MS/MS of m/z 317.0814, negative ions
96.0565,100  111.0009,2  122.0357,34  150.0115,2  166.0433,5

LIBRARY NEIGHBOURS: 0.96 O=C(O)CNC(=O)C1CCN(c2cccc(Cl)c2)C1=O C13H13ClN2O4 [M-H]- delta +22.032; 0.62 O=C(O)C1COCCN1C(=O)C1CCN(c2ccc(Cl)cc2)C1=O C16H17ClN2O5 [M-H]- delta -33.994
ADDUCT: [M-H]-
FORMULA: C15H15ClN4O2
SMILES: Cc1cc(NC(=O)C2CCN(c3ccc(Cl)cc3)C2=O)[nH]n1
INSTRUMENT: Bruker timsTOF Pro 2
COLLISION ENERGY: 60 eV
CCS: 176.1
